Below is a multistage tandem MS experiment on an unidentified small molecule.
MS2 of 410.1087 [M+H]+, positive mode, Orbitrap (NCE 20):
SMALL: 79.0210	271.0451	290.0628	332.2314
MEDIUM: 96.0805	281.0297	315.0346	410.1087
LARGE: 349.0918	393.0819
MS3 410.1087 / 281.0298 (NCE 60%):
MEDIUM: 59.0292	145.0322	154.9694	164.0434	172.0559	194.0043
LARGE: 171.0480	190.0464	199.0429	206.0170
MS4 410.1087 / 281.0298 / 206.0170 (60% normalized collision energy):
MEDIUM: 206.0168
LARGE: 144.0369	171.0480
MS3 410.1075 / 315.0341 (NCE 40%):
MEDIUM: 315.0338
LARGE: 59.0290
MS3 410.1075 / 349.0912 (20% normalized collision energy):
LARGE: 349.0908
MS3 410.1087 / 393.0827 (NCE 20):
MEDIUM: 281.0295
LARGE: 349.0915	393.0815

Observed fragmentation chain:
C19H19ClF2N3O3+, minus C6H11NO2 gives C13H8ClF2N2O+
C19H19ClF2N3O3+, minus C6H9N gives C13H10ClF2N2O3+
C19H19ClF2N3O3+, minus CH3NO2 gives C18H16ClF2N2O+
C19H19ClF2N3O3+, minus H3N gives C19H16ClF2N2O3+
1. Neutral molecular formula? C19H18ClF2N3O3
2. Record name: Sitafloxacin
3. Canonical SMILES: NC1CN(c2c(F)cc3c(=O)c(C(=O)O)cn(C4CC4F)c3c2Cl)CC12CC2
